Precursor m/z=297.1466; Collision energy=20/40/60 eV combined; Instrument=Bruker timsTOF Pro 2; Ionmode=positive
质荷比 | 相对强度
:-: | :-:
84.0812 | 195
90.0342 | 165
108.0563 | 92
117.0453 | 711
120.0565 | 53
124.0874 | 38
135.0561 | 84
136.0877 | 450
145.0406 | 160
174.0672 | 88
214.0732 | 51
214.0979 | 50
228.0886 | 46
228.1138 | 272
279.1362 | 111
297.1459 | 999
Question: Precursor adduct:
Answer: [M+H]+
Question: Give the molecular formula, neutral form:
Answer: C15H16N6O
Question: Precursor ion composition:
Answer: C15H17N6O+
Question: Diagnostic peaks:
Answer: 84.0812 = tetrahydropyridinium (piperidine type)
Question: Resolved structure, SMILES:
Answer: Cc1nc(C(=O)N2CCCCC2c2nc[nH]n2)ccc1C#N
